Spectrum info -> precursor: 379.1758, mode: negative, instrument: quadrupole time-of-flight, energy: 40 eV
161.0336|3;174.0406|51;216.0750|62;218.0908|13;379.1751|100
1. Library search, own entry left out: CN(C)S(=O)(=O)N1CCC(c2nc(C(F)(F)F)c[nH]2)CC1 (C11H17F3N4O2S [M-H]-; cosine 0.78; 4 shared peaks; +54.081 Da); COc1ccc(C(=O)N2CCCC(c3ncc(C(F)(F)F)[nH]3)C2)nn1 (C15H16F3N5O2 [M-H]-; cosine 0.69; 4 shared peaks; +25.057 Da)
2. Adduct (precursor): [M-H]-
3. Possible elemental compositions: C19H23F3N4O (+1.8 ppm), C15H28F4O6 (+2.3 ppm), C14H29F4N2O3P (-5.6 ppm), C16H27F3N4OS (-7.1 ppm), C15H30Cl2N6O (-7.2 ppm); 72 CHNOPSFCl formulas within 10 ppm
4. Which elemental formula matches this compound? C19H23F3N4O
5. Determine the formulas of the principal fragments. 218.0908 C9H11F3N3-; 216.0750 C9H9F3N3-; 174.0406 C7H5F3N2-
6. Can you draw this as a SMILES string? CN(C)Cc1ccccc1C(=O)N1CCCC(c2ncc(C(F)(F)F)[nH]2)C1
7. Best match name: dimethyl[(2-{3-[5-(trifluoromethyl)-1H-imidazol-2-yl]piperidine-1-carbonyl}phenyl)methyl]amine
